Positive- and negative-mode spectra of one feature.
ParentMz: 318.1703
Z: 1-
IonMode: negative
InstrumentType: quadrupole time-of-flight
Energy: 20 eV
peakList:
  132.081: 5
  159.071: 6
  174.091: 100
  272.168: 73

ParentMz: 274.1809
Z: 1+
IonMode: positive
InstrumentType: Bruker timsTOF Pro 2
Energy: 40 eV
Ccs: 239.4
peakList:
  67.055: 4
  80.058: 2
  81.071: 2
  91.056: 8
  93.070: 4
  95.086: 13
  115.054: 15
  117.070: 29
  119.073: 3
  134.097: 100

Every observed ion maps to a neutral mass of 273.1721 from 318.1703 as [M+HCOO]-, 273.1736 from 274.1809 as [M+H]+.
1. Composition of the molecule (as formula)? C17H23NO2
2. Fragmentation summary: from the [M+H]+ precursor, 134.097 C9H12N+, 117.070 C9H9+, 115.054 C9H7+, 95.086 C7H11+, 91.056 C7H7+
3. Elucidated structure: O=C(CC1(O)CCCCC1)NC1(c2ccccc2)CC1
